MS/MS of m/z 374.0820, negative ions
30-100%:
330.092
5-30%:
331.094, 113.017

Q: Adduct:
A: [M-H]-
Q: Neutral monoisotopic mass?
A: 375.0889
Q: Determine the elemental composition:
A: C17H17N3O5S
Q: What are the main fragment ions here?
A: 330.092 C16H16N3O3S-, 113.017 C4H5N2S-
Q: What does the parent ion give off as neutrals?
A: CO2 (carbon dioxide) to 330.092
Q: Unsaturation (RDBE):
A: 11
Q: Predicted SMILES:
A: COc1ccccc1N1CC(C(=O)NCc2nc(C(=O)O)cs2)CC1=O
Q: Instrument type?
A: Bruker timsTOF Pro 2
Q: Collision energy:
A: 20 eV
Q: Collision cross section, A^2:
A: 195.7
